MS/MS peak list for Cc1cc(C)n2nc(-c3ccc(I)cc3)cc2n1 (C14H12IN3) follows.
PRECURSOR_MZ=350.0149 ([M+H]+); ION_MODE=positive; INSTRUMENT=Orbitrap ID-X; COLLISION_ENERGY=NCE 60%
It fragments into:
Mass: 350.0145,223.1104,222.1027,208.0869,196.0994,147.0789,142.0525,81.0446,80.0493,76.0306
Abundance: 12,100,19,7,6,25,8,20,8,9
label: C14H13IN3+,C14H13N3+,C14H12N3+,C13H10N3+,-,C8H9N3+,-,-,-,C6H4+
